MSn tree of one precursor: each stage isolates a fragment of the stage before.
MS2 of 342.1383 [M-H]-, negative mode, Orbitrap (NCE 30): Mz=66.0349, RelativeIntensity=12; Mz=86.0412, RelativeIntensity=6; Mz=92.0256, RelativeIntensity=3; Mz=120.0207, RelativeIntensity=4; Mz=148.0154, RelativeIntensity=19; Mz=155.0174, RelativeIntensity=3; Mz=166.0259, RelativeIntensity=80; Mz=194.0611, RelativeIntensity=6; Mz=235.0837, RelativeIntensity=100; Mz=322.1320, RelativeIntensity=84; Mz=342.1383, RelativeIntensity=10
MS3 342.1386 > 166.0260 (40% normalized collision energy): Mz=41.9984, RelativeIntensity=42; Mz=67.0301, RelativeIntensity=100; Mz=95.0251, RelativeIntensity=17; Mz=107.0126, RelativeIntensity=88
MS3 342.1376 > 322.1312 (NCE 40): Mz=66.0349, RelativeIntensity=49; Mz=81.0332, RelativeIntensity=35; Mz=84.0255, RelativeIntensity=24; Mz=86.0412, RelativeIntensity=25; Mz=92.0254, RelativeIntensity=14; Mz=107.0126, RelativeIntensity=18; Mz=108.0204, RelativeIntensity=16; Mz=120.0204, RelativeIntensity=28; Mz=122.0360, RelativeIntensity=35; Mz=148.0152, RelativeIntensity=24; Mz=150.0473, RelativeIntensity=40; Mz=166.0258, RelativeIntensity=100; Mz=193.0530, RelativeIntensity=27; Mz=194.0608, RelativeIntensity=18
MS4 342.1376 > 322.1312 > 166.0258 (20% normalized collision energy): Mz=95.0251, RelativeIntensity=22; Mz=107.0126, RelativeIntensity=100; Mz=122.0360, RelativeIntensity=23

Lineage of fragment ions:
C14H18F2N5O3- -(FH)-> C14H17FN5O3-
Assigned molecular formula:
C14H19F2N5O3
Identify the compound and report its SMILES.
O=C(Cn1cc(NC(=O)N2CCC(F)(F)C2)cn1)N1CCOCC1
